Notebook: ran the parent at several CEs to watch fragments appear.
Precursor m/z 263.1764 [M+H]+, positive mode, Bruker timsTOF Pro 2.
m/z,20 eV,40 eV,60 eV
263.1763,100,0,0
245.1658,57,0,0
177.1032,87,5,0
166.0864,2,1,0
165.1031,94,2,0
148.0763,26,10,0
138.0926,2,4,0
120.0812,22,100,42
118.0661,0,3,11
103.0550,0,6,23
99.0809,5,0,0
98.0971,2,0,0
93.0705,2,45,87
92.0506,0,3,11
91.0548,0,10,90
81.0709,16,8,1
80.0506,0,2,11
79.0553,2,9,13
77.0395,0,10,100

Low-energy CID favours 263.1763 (C15H23N2O2+), whereas high-energy CID favours 77.0395 (C6H5+).
formula: C15H22N2O2
smiles: CC(C)c1cccc(C(=O)N2CCC(O)C2(C)C)n1
